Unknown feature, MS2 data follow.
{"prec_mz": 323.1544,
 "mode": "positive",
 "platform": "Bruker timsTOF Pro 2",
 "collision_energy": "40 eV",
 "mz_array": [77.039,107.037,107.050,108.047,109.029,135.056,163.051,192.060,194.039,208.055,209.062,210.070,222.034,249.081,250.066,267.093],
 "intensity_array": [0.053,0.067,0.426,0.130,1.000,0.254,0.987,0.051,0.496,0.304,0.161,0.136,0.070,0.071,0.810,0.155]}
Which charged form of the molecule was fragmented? [M+H]+
Theoretical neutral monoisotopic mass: 322.1463
Product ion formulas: 250.066 C11H12N3O2S+, 208.055 C9H10N3OS+, 194.039 C8H8N3OS+
Any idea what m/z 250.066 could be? C11H12N3O2S+
Name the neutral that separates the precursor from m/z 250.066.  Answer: C4H11N
Neutral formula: C15H22N4O2S
Structural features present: amide; thioether; furan
Tentative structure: CCn1c(SCC(=O)NC(C)(C)C)nnc1-c1ccoc1C
Give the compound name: N-tert-butyl-2-{[4-ethyl-5-(2-methylfuran-3-yl)-4H-1,2,4-triazol-3-yl]sulfanyl}acetamide
